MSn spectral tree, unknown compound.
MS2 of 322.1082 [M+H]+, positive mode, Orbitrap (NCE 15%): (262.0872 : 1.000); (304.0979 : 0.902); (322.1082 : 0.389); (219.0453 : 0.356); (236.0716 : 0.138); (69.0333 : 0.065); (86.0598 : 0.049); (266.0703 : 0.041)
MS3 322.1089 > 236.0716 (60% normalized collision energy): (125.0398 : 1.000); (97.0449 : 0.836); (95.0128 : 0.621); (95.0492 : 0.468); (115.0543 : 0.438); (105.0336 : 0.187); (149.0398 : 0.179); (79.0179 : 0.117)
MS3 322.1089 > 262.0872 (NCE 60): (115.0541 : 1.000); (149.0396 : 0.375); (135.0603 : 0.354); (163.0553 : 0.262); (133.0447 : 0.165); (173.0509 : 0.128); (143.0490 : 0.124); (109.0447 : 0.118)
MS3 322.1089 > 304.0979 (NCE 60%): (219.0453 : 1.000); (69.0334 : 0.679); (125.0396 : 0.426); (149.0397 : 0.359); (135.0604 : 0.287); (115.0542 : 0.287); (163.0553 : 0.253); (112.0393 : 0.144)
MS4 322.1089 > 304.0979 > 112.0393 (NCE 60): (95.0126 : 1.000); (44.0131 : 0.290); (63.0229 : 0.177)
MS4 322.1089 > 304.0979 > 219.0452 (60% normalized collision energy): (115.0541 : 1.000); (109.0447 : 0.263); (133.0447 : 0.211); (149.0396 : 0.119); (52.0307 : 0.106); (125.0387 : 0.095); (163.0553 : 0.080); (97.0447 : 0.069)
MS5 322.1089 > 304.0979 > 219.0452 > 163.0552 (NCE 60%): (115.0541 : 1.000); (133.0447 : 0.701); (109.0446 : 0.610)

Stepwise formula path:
C16H17FNO5+ -(C4H6O2)-> C12H11FNO3+
C16H17FNO5+ -(C2H4O2)-> C14H13FNO3+
C16H17FNO5+ -(H2O)-> C16H15FNO4+ -(C11H9FO2)-> C5H6NO2+
C16H17FNO5+ -(H2O)-> C16H15FNO4+ -(C4H7NO)-> C12H8FO3+ -(C2O2)-> C10H8FO+
Deduce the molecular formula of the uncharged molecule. C16H16FNO5. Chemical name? 3-({5-[(4-fluorophenoxy)methyl]furan-2-yl}formamido)butanoic acid. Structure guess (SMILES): CC(CC(=O)O)NC(=O)c1ccc(COc2ccc(F)cc2)o1.
